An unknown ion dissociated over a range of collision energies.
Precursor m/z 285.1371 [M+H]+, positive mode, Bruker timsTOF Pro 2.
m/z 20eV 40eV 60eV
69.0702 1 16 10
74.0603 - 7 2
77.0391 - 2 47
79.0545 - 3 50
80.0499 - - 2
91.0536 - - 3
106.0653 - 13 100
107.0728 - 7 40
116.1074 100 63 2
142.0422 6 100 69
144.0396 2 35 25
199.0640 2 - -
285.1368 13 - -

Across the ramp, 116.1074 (C6H14NO+) is the base peak at the low end and 106.0653 (C7H8N+) at the high end.
Question: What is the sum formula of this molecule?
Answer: C14H21ClN2O2
Question: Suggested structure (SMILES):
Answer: Cc1cccc(Cl)c1NC(=O)CNC(CO)C(C)C
